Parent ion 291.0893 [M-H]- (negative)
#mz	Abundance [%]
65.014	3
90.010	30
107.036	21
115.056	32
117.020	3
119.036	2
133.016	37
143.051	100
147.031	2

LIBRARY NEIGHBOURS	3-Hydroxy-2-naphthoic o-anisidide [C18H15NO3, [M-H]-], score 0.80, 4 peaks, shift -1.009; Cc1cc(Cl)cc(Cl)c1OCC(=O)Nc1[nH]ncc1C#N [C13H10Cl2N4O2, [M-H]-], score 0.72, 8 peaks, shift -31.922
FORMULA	C16H12N4O2
FRAGMENTS	143.051 C10H7O-; 133.016 C5HN4O-; 117.020 C5HN4-; 115.056 C9H7-; 107.036 C4H3N4-; 90.010 C4N3-
GROUPS	amide, nitrile, benzene ring, pyrazole
SMILES	N#Cc1cn[nH]c1NC(=O)COc1ccc2ccccc2c1
INSTRUMENT	Bruker timsTOF Pro 2
COLLISION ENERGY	60 eV
CCS	170.9
